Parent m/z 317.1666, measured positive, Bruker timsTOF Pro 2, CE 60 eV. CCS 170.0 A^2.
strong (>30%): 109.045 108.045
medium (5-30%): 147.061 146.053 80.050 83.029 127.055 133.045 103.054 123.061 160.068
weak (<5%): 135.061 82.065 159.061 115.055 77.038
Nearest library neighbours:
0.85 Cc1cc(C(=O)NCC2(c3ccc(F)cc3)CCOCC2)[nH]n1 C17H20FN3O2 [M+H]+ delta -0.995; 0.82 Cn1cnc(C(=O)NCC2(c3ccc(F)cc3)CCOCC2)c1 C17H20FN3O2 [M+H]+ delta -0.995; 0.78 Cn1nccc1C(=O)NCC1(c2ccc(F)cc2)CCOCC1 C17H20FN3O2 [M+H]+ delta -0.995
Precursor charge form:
[M+H]+
Mass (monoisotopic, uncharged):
316.1587
Formula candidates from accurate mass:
C9H24N4O8 (-0.3 ppm), C18H21FN2O2 (+2.0 ppm), C10H25FN4O4S (+4.0 ppm), C16H20F4N2 (+9.7 ppm); 33 CHNOPSFCl formulas within 10 ppm
Identify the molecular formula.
C18H21FN2O2
Does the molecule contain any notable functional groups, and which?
amide; alcohol; benzene ring; pyrrolidine; aryl fluoride
Give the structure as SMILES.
Cc1cc[nH]c1C(=O)N1CCC(CO)(Cc2ccc(F)cc2)C1
